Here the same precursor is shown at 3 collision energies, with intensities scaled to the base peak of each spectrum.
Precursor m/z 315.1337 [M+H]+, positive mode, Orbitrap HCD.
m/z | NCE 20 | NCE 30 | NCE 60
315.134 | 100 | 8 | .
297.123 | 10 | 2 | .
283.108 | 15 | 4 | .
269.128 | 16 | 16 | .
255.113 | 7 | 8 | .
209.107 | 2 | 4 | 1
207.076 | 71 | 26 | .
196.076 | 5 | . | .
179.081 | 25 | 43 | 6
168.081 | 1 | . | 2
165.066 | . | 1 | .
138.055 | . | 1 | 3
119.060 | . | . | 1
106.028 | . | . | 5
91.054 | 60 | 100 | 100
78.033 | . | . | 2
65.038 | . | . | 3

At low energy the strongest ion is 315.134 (C17H19N2O4+), but at high energy 91.054 (C7H7+) outgrows it.
{"fragments": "297.123 C17H17N2O3+; 283.108 C16H15N2O3+; 269.128 C16H17N2O2+; 207.076 C10H11N2O3+; 179.081 C9H11N2O2+; 91.054 C7H7+", "formula": "C17H18N2O4", "smiles": "COC(=O)C(=Cc1cnc(C)n1Cc1ccccc1)CC(=O)O"}
